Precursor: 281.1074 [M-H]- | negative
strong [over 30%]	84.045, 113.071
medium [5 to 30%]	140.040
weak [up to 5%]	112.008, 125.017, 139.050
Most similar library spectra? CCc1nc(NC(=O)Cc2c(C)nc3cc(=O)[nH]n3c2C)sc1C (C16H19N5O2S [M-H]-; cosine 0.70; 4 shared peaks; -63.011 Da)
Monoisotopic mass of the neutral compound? 282.1150
Possible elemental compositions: C12H18N4O2S (-1.3 ppm), C10H23N2O3PS (-7.2 ppm), C17H15FN2O (-7.7 ppm); 26 CHNOPSFCl formulas within 10 ppm
Molecular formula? C12H18N4O2S
Write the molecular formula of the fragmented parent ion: C12H17N4O2S-
Deduced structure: CCc1nc(NC(=O)N2CC(C)(C(N)=O)C2)sc1C
Which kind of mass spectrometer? Bruker timsTOF Pro 2
Energy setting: 40 eV
Collision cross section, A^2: 182.6
